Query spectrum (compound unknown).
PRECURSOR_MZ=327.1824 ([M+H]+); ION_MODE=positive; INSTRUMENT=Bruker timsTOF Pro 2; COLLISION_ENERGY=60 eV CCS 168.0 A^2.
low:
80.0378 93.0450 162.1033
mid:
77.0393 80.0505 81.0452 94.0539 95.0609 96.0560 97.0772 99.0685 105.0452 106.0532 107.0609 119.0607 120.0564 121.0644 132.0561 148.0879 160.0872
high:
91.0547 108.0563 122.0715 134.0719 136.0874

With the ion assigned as [M+H]+, the free molecule has mass 327.1824 - 1.0073 = 326.1751.
formula_candidates=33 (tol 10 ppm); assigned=C18H22N4O2; error=+2.6 ppm; rdbe=10
Assigned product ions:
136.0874 C7H10N3+, loss of C11H13NO2
134.0719 C7H8N3+, loss of C11H15NO2
122.0715 C6H8N3+, loss of C12H15NO2
108.0563 C5H6N3+, loss of C13H17NO2
91.0547 C7H7+, loss of C11H16N4O2
Product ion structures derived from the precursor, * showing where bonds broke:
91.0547 *c1cccc(C)c1
Compound: 2-(3-methylphenoxy)-1-[4-(pyridazin-3-yl)-1,4-diazepan-1-yl]ethan-1-one. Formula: C18H22N4O2. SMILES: Cc1cccc(OCC(=O)N2CCCN(c3cccnn3)CC2)c1.
